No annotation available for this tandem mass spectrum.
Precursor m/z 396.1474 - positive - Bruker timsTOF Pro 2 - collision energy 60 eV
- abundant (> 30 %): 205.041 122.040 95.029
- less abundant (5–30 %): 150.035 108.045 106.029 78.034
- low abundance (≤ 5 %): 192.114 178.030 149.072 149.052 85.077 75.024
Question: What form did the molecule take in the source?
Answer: [M+H]+
Question: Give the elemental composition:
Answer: C20H18FN5O3
Question: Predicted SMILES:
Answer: C1CN(C(=O)c2nn(-c3ccc(F)cc3)cc2O)CCN1C(=O)c1cccnc1
